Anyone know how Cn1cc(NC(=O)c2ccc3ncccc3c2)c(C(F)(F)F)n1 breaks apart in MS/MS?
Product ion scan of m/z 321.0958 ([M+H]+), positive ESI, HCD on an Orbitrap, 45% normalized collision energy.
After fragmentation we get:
strong (>30%): 128.0489 [C9H6N+]
medium (5-30%): 301.0896 [C15H11F2N4O+]
weak (<5%): 148.0552 281.0832 [C15H10FN4O+] 129.0568
